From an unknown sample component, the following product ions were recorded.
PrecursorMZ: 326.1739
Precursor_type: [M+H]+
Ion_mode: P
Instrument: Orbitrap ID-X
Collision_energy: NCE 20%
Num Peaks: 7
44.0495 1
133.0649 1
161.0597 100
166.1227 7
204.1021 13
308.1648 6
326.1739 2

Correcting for [M+H]+, the parent compound comes out at 326.1739 - 1.0073 = 325.1666 Da.
A 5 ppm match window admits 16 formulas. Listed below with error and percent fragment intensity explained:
C14H24N5O2P -0.4 ppm, 95%
C13H20FN7O2 +1.1 ppm, 95%
C20H23NO3 -3.6 ppm, 100%
Formula C20H23NO3 matches the most product ion signal (-3.6 ppm, 10 rings plus double bonds).
Fragment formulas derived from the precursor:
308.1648 C20H22NO2+, loss of water (H2O)
204.1021 C12H14NO2+, loss of C8H10O
166.1227 C10H16NO+, loss of C10H8O2
161.0597 C10H9O2+, loss of C10H15NO
Hence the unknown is Cc1cccc(C)c1OCCNC(=O)CCC(=O)c1ccccc1, corresponding to C20H23NO3.
